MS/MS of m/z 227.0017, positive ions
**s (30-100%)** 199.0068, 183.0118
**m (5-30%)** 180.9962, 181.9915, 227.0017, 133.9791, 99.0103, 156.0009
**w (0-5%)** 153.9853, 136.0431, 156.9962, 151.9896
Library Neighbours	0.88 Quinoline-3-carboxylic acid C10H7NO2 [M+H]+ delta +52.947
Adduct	[M+H]+
Formula	C9H4ClFN2O2
Fragments	199.0068 C8H5ClFN2O+; 183.0118 C8H5ClFN2+; 180.9962 C8H3ClFN2+
Smiles	c1nc(C(=O)O)nc2cc(F)c(Cl)cc12
Instrument	Orbitrap ID-X, MSn scans merged into one pseudo-MS2
Collision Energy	merged NCE 20/30/40/60
